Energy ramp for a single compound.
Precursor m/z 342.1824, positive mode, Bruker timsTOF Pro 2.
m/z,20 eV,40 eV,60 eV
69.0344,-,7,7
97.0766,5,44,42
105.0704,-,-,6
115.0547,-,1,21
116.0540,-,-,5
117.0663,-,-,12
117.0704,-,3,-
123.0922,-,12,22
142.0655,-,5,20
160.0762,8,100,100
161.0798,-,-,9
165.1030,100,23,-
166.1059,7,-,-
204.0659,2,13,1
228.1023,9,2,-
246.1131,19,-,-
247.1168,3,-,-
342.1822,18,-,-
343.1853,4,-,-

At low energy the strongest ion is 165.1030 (C9H13N2O+), but at high energy 160.0762 (C10H10NO+) outgrows it.
{"adduct": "[M+H]+", "fragments": "246.1131 C14H16NO3+, 204.0659 C11H10NO3+, 165.1030 C9H13N2O+, 160.0762 C10H10NO+, 142.0655 C10H8N+, 123.0922 C7H11N2+, 115.0547 C9H7+, 97.0766 C5H9N2+", "formula": "C19H23N3O3", "smiles": "Cc1cc(C)n(C(C)CC(=O)N2CCc3cccc(C(=O)O)c3C2)n1"}
